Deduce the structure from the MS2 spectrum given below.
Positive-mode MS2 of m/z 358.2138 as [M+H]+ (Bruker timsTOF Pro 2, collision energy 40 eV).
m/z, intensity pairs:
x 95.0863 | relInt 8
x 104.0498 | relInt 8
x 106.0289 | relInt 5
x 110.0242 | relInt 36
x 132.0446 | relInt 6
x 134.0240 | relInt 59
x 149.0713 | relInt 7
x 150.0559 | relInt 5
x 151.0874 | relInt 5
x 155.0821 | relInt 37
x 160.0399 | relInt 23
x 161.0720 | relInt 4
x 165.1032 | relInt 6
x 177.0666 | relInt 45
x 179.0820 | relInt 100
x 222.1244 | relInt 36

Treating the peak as [M+H]+ leaves a neutral of 358.2138 - 1.0073 = 357.2065 Da.
My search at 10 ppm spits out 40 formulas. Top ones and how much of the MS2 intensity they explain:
C20H27N3O3 +3.6 ppm, 100%
C15H28ClN7O +6.0 ppm, 97%
C14H28N7O2P +6.5 ppm, 94%
C13H24FN9O2 +7.9 ppm, 94%
C20H27N3O3 was retained as the molecular formula: +3.6 ppm, RDBE 9, best fragment agreement.
Identify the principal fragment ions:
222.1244 C11H16N3O2+, loss of C9H12O
179.0820 C9H11N2O2+, loss of C11H17NO
177.0666 C9H9N2O2+, loss of C11H19NO
160.0399 C9H6NO2+, loss of C11H22N2O
155.0821 C7H11N2O2+, loss of C13H17NO
134.0240 C7H4NO2+, loss of C13H24N2O
110.0242 C5H4NO2+, loss of C15H24N2O
104.0498 C7H6N+, loss of C13H22N2O3
95.0863 C7H11+, loss of C13H17N3O3
Likely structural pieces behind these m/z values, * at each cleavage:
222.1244 *N1CC2CC1C2c1ocnc1C(=O)N(C)C
155.0821 *C(*)c1ocnc1C(=O)N(C)C
95.0863 *C(C1CC1)C1CC1
Confirmed: CN(C)C(=O)c1ncoc1C1C2CC1N(C(=O)CC(C1CC1)C1CC1)C2 (C20H27N3O3).
